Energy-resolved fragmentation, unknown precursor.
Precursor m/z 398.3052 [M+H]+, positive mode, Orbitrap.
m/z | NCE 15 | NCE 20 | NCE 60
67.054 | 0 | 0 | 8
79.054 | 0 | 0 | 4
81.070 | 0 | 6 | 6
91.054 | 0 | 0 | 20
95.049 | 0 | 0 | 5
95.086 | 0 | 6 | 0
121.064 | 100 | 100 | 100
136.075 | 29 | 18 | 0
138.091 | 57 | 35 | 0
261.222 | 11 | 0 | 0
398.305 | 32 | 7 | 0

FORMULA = C26H39NO2
SMILES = CCC=CCC=CCC=CCCCCCCCC(=O)NCc1cccc(OC)c1
NAME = FZ9FWW7N2Q
